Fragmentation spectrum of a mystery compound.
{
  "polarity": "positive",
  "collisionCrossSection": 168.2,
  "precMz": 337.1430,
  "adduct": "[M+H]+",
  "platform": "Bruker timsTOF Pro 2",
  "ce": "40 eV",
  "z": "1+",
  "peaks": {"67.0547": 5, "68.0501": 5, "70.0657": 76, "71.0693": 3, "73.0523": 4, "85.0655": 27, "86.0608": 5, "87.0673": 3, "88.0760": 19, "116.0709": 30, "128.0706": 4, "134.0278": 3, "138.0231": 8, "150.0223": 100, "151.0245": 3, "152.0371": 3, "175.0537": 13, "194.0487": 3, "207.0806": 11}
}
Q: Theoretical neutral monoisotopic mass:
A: 336.1355
Q: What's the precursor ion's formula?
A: C13H25N2O6S+
Q: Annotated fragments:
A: 150.0223 C4H8NO3S+, 116.0709 C5H10NO2+, 70.0657 C4H8N+
Q: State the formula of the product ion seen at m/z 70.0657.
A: C4H8N+
Q: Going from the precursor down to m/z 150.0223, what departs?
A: C9H17NO3
Q: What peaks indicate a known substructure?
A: 70.0657 = pyrrolinium (proline/pyrrolidine immonium)
Q: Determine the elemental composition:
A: C13H24N2O6S
Q: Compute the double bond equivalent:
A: 3
Q: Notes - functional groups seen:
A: carboxylic acid, methoxy, sulfonamide, pyrrolidine
Q: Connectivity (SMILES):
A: C1CCN(S(=O)(=O)N(CCOC)C2CCOCC2)C1C(=O)O
Q: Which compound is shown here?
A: 1-[(2-methoxyethyl)(oxan-4-yl)sulfamoyl]pyrrolidine-2-carboxylic acid
